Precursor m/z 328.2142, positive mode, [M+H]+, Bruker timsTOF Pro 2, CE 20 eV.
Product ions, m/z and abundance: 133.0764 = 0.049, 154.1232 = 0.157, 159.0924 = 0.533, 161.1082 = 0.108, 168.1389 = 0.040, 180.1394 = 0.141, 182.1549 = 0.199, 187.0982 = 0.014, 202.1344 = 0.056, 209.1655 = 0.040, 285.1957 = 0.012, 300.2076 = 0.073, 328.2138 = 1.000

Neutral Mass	327.2059
Precursor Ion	C18H26N5O+
Fragments	182.1549 C11H20NO+; 180.1394 C11H18NO+; 154.1232 C9H16NO+
Formula	C18H25N5O
Rdbe	9
Groups	tertiary amine, benzene ring, morpholine
Smiles	c1ccc(-n2nnnc2CCCN2CCOC3CCCCC32)cc1
